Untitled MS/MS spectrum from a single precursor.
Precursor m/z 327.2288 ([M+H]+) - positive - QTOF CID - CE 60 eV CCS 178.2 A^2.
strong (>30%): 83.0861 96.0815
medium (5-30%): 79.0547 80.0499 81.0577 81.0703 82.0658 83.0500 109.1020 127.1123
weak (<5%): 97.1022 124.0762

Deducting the [M+H]+ adduct from the precursor gives 327.2288 - 1.0073 = 326.2215 Da.
Formula: C17H30N2O4, +3.0 ppm, RDBE 4 (one of 18 candidates at 10 ppm).
Identify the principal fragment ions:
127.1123 C8H15O+, loss of C9H16N2O3
109.1020 C8H13+, loss of C9H18N2O4
96.0815 C6H10N+, loss of C11H21NO4
83.0861 C6H11+, loss of C11H20N2O4
82.0658 C5H8N+, loss of C12H23NO4
81.0703 C6H9+, loss of C11H22N2O4
81.0577 C5H7N+, loss of C12H24NO4
Possible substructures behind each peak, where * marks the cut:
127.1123 *C(C)(C)C1CCOCC1
Spectrum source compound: C(C)(C)(C(=O)N1CCCC(O)(CC(=O)NC)C1)C1CCOCC1, C17H30N2O4.
